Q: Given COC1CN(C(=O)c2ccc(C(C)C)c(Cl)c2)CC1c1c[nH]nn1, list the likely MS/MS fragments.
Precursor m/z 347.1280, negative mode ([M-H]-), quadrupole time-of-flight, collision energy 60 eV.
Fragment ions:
123.0439 (100), 105.0455 (74, C6H5N2-), 94.0421 (56), 94.0398 (42, C4H4N3-), 118.0426 (42), 208.0766 (32), 95.0492 (30), 170.0591 (20), 107.0581 (18), 104.0374 (18, C6H4N2-), 138.0658 (17), 106.0294 (16, C6H4NO-), 78.0359 (16, C5H4N-), 90.0361 (14), 135.0655 (13), 91.0299 (11, C5H3N2-), 182.0800 (11), 133.0388 (10), 106.0427 (10)
CCS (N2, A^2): 193.3
